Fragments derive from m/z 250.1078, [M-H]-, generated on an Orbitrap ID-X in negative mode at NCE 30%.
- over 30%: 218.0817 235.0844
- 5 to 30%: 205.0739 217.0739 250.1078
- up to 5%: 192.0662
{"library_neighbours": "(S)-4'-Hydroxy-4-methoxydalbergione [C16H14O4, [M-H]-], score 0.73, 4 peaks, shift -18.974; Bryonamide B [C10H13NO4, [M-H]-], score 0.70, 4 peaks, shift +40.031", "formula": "C13H17NO4", "smiles": "c1c(CC=C)cc(C(=O)NCCO)c(O)c1OC", "name": "Alibendol"}
